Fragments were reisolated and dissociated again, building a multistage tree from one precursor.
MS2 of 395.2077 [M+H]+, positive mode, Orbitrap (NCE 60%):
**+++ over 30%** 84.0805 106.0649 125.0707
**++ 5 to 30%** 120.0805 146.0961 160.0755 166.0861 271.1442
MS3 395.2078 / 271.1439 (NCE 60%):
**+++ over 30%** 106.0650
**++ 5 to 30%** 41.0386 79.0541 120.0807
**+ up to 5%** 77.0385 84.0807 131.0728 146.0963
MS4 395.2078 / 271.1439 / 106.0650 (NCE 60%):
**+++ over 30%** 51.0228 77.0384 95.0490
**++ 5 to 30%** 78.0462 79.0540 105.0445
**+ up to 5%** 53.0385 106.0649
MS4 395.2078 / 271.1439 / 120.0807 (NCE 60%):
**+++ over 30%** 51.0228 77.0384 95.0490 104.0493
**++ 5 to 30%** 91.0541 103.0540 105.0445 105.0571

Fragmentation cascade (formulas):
C22H27N4O3+, minus C6H8N2O gives C16H19N2O2+, minus C9H11NO2 gives C7H8N+
C22H27N4O3+, minus C6H8N2O gives C16H19N2O2+, minus C8H9NO2 gives C8H10N+
formula	C22H26N4O3
smiles	CCc1cnc(OC2CCN(C(=O)C3CC(=O)N(c4ccccc4)C3)CC2)nc1
